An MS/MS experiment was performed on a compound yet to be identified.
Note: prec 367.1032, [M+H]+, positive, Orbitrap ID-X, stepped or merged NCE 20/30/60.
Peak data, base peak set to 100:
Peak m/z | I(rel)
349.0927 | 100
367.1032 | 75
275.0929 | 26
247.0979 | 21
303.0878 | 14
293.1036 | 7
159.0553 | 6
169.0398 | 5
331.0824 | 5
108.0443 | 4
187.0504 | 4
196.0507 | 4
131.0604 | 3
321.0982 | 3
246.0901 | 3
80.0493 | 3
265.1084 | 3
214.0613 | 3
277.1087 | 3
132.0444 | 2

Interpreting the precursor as [M+H]+ gives M = 367.1032 - 1.0073, i.e. 366.0959 Da.
5 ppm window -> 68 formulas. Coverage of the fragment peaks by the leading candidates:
C10H18N6O7S +0.4 ppm, 93%
C18H14N4O5 -1.4 ppm, 98%
C12H15N8O4P +1.5 ppm, 93%
Looks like C18H14N4O5 is the answer: fragments fit, -1.4 ppm, RDBE 14.
What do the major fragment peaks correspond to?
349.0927 C18H13N4O4+, loss of water (H2O)
331.0824 C18H11N4O3+, loss of two waters (H4O2)
303.0878 C17H11N4O2+, loss of CH4O3
293.1036 C16H13N4O2+, loss of C2H2O3
275.0929 C16H11N4O+, loss of C2H4O4
247.0979 C15H11N4+, loss of C3H4O5
169.0398 C10H5N2O+, loss of C8H10N2O4
Structural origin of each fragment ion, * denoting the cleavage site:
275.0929 *c1cccc(Nc2nccc(Nc3ccc(O)c(*)c3)n2)c1
Annotation: O=C(O)c1cccc(Nc2nccc(Nc3ccc(O)c(C(=O)O)c3)n2)c1, C18H14N4O5
